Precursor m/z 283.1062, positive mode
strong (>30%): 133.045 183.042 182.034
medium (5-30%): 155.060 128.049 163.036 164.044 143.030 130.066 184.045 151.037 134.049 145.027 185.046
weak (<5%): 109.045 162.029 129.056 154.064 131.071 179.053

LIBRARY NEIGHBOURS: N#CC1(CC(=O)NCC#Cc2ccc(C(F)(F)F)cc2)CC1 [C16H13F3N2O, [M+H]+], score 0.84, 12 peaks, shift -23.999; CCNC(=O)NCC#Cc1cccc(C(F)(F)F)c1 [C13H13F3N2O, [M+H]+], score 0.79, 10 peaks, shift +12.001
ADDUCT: [M+H]+
FORMULA: C14H13F3N2O
FRAGMENTS: 183.042 C10H6F3+; 182.034 C10H5F3+; 133.045 C9H6F+
NAME: 3-cyclopropyl-1-{3-[3-(trifluoromethyl)phenyl]prop-2-yn-1-yl}urea
SMILES: C1CC1NC(=O)NCC#Cc1cccc(C(F)(F)F)c1
INSTRUMENT: Bruker timsTOF Pro 2
COLLISION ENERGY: 60 eV
CCS: 165.9
